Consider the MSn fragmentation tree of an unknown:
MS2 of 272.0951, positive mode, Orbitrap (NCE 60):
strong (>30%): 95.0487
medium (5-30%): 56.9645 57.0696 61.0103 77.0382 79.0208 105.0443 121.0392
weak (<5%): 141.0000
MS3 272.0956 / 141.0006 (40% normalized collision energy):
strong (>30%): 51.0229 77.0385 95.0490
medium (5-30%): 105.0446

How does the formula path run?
C12H18NO4S+, minus C6H13NO2 gives C6H5O2S+
Anyone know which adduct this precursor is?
[M+H]+
Molecular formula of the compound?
C12H17NO4S
What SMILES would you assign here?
CC(C)CN(CC(=O)O)S(=O)(=O)c1ccccc1
